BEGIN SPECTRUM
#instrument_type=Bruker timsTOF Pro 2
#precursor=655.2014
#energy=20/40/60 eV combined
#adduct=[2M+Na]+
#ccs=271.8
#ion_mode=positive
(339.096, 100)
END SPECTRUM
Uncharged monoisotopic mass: 316.1059. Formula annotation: C16H16N2O5. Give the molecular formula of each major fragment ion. 339.096 C16H16N2NaO5+. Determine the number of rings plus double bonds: 10.
